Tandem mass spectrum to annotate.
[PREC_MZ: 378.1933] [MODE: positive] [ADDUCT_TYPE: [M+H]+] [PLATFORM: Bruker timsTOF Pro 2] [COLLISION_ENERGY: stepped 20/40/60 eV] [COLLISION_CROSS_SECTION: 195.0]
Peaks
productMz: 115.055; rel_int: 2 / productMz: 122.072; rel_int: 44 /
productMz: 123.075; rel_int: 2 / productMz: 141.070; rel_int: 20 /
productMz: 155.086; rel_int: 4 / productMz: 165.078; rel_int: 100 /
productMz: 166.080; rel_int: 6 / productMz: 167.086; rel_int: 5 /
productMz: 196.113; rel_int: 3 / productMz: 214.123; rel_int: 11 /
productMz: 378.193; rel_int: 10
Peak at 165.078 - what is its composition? C7H9N4O+
Which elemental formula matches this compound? C21H23N5O2
Proposed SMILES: O=C(NCc1nnc2n1CCC2)N1CC(OCc2cccc3ccccc23)C1
